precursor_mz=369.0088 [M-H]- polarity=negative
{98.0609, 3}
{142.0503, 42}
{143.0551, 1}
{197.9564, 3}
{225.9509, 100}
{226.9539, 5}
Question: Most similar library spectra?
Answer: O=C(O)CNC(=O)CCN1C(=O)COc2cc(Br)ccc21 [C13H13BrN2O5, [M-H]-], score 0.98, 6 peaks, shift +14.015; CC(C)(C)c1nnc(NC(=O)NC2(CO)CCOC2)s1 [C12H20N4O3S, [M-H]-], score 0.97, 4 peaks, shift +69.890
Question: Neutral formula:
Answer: C14H15BrN2O5
Question: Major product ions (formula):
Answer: 225.9509 C8H5BrNO2-, 142.0503 C6H8NO3-, 98.0609 C5H8NO-
Question: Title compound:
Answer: 2-[3-(7-bromo-3-oxo-3,4-dihydro-2H-1,4-benzoxazin-4-yl)-N-methylpropanamido]acetic acid
Question: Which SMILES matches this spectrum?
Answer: CN(CC(=O)O)C(=O)CCN1C(=O)COc2cc(Br)ccc21
Question: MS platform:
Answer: Bruker timsTOF Pro 2
Question: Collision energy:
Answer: 20 eV
Question: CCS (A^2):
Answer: 173.0
